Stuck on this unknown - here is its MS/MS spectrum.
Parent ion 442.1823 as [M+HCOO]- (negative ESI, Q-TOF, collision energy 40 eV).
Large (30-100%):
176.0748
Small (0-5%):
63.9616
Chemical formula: C19H28FN3O3S. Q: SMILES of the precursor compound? C1CCC(NC(=O)N2CCC(C)(C)S(=O)(=O)CC2)CN1c1ccccc1F.
